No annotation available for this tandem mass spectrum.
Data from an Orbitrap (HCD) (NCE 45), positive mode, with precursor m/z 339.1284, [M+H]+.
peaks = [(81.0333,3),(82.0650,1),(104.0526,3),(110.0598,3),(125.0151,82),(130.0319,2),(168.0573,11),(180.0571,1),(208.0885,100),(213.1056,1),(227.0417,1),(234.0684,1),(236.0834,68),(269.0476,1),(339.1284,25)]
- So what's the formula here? C17H23ClN2OS
- Elucidated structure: O=C(C1CCCN(Cc2ccccc2Cl)C1)N1CCSCC1
- Known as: 4-{1-[(2-chlorophenyl)methyl]piperidine-3-carbonyl}thiomorpholine
